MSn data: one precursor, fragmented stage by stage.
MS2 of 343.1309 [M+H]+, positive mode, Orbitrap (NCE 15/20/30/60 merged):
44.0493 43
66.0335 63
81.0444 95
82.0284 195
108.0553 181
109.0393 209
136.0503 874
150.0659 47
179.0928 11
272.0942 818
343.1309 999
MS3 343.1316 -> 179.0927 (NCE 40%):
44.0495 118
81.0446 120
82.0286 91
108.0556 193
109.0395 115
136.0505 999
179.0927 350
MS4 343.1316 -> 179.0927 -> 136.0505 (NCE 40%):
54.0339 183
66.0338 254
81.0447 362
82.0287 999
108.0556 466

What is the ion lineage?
C16H16FN6O2+ -(C8H5FN2O)-> C8H11N4O+ -(C2H5N)-> C6H6N3O+
Which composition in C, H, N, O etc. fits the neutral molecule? C16H15FN6O2. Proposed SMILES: CNC(=O)CN(C)c1ncncc1-c1nc(-c2ccccc2F)no1.
